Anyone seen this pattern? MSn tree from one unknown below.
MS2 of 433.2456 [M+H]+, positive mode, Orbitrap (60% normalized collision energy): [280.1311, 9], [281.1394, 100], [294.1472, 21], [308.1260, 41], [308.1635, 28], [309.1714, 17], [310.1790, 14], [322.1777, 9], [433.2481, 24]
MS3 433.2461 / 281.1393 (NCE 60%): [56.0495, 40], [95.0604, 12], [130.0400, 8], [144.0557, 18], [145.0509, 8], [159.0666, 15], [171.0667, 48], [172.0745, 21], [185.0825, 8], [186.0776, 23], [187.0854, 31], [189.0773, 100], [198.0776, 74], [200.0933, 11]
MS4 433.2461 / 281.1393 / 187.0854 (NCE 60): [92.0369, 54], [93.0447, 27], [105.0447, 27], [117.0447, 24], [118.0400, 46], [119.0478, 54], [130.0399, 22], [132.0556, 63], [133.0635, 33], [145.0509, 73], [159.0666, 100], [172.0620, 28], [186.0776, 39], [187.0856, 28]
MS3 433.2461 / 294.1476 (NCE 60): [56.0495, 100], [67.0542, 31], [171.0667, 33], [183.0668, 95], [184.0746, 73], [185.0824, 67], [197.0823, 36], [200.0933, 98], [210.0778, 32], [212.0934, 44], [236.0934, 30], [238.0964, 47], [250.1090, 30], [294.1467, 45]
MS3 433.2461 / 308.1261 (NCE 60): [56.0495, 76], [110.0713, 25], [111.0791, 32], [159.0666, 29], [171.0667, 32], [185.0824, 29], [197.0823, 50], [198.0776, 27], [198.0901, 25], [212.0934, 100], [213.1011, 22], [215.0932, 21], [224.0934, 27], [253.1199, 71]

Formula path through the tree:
C23H29N8O+, minus C8H13NO gives C15H16N7+
C23H29N8O+, minus C8H15N gives C15H14N7O+
MolecularFormula:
C23H28N8O
Predicted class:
Organoheterocyclic compounds > Pyrrolopyridines
Please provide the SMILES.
C1(N(C(=O)c2cc3c4c(ncn4C)c(Nc4cc(C)n(C)n4)nc3n2CC)C2CC2)CC1
